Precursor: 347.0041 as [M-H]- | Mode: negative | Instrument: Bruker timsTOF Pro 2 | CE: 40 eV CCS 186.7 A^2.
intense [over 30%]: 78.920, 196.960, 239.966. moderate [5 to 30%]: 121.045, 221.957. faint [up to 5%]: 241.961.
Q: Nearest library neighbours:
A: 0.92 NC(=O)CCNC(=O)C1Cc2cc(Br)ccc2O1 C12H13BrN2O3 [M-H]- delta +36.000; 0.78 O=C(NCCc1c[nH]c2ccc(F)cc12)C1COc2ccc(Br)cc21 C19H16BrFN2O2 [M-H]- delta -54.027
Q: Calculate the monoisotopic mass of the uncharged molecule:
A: 348.0110
Q: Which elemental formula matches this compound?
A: C15H13BrN2O3
Q: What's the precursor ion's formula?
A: C15H12BrN2O3-
Q: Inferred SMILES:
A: O=C(NCc1ccc(O)nc1)C1Cc2cc(Br)ccc2O1
Q: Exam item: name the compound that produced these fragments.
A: 5-bromo-N-[(6-hydroxypyridin-3-yl)methyl]-2,3-dihydro-1-benzofuran-2-carboxamide
